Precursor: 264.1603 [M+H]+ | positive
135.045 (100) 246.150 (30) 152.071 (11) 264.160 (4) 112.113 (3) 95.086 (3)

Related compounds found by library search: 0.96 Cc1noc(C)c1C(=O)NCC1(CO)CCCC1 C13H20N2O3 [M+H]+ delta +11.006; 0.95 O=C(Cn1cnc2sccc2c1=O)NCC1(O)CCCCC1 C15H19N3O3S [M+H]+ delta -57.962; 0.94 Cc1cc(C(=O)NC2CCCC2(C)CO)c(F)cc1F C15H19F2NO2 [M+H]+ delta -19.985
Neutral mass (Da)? 263.1521
Molecular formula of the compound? C15H21NO3
Parent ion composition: C15H22NO3+
Annotate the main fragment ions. 246.150 C15H20NO2+, 152.071 C8H10NO2+, 135.045 C8H7O2+, 112.113 C7H14N+, 95.086 C7H11+
Proposed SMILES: Cc1ccc(C(=O)NCC(O)C2CCCC2)cc1O
Name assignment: N-(2-cyclopentyl-2-hydroxyethyl)-3-hydroxy-4-methylbenzamide
Which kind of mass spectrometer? Bruker timsTOF Pro 2
CE: 20 eV
Collision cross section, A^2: 164.8
